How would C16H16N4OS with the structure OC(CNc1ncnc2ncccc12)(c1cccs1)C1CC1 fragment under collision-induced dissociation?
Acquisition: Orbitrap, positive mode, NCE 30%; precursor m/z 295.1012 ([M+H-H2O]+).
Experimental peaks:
97.0103   9
115.0546   33
147.0672   81 C7H7N4+
149.0425   50 C9H9S+
211.0978   11
228.0604   100
251.0654   17
254.0636   14 C13H10N4S+
268.0922   44
278.0767   46 C16H12N3S+
295.1029   89 C16H15N4S+
